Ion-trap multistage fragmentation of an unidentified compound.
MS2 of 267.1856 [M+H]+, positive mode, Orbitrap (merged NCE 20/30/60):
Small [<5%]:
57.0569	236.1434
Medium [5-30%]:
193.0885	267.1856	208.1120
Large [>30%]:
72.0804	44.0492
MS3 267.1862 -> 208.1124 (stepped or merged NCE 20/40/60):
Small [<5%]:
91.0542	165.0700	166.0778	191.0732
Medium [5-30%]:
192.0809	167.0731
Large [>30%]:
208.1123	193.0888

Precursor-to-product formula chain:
C18H23N2+ -(C3H9N)-> C15H14N+
{"formula": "C18H22N2", "name": "desipramine", "smiles": "CNCCCN1c2ccccc2CCc2ccccc21"}
